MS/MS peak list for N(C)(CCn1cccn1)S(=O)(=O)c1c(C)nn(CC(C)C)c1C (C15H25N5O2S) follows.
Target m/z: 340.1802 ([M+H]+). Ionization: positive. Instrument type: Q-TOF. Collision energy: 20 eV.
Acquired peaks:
124.087 (4), 188.050 (22), 215.086 (100), 272.143 (29), 340.181 (99)
Ion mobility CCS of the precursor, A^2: 179.6
